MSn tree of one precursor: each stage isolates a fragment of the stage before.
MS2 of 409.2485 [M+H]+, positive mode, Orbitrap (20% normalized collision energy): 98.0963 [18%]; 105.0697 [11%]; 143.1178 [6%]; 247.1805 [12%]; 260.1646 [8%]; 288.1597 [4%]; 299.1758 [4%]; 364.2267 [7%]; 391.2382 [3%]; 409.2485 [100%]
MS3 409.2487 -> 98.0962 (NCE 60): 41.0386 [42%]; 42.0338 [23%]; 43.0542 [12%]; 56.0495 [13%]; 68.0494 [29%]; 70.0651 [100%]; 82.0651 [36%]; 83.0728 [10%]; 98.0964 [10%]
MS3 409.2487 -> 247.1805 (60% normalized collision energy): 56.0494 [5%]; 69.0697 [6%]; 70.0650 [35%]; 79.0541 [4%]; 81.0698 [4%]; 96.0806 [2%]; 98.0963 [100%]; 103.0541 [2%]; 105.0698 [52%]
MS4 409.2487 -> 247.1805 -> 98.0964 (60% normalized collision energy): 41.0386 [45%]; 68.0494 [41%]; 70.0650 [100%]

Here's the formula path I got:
C25H33N2O3+ -(C19H21NO3)-> C6H12N+
C25H33N2O3+ -(C10H10O2)-> C15H23N2O+ -(C9H11NO)-> C6H12N+
- What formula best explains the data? C25H32N2O3
- SMILES: COc1ccc(CCC(=O)N2CCCC(C)(C(=O)NCc3ccccc3C)C2)cc1
- Common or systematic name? 1-[3-(4-METHOXYPHENYL)PROPANOYL]-3-METHYL-N-[(2-METHYLPHENYL)METHYL]PIPERIDINE-3-CARBOXAMIDE
